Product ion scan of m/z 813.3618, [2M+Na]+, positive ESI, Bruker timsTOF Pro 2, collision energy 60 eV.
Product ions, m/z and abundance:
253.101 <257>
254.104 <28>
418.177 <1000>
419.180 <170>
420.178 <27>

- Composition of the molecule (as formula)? C19H29N3O4S
- Which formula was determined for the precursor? C38H58N6NaO8S2+
